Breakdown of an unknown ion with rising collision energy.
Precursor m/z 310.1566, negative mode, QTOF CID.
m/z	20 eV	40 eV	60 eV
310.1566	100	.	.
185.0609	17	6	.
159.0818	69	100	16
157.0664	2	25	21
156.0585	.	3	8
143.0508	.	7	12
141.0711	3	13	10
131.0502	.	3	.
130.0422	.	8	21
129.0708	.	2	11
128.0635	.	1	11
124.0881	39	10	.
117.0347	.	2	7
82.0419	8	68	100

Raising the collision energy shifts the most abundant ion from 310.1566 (C18H20N3O2-) to 82.0419 (C3H4N3-).
Which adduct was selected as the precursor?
[M-H]-
Main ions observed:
185.0609 C12H9O2-; 159.0818 C11H11O-; 157.0664 C11H9O-; 143.0508 C10H7O-; 141.0711 C11H9-; 130.0422 C7H4N3-; 129.0708 C10H9-; 128.0635 C10H8-
Proposed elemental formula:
C18H21N3O2
Molecular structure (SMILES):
CCCn1nccc1NC(=O)C1CC12CCOc1ccccc12
